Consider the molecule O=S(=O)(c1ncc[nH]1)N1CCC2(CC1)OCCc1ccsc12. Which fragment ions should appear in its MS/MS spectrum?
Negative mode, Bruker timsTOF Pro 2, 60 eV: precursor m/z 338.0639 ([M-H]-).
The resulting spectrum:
#MZ,RelativeIntensity
65.014,76
66.022,351
67.030,184
77.965,159
82.017,1000
127.992,220
129.984,142
130.992,445
146.003,268
CCS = 173.2
